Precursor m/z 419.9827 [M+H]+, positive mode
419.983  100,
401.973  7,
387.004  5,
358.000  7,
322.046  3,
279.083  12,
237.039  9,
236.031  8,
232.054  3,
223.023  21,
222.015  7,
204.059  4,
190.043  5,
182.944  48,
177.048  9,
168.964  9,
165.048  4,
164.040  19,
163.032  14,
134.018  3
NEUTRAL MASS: 418.9762
FORMULA: C17H14BrN3OS2
NEUTRAL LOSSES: H2O (water) to 401.973
SMILES: C(=O)(CSc1nc(N)c2c3c(sc2n1)CCC3)c1ccc(Br)cc1
INSTRUMENT: Orbitrap ID-X
COLLISION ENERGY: NCE 20/45/60 merged
